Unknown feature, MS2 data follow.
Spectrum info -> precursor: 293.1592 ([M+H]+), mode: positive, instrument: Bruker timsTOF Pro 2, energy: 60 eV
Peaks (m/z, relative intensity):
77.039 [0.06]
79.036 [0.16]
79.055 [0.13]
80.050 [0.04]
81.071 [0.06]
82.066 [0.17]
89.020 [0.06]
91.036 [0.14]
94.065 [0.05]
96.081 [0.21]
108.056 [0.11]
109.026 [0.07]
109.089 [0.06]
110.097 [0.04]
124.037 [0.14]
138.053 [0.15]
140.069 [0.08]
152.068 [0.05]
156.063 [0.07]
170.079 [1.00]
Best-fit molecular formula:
C12H19F3N4O
Proposed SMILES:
n1cnn(CC2CCCN(CC(C)(O)C(F)(F)F)C2)c1
